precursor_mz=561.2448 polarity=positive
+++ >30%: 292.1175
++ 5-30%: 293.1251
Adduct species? [2M+Na]+
Formula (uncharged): C14H15N5O
Determine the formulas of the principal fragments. 292.1175 C14H15N5NaO+
Instrument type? Bruker timsTOF Pro 2
Collision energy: 40 eV
Collision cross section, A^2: 238.8
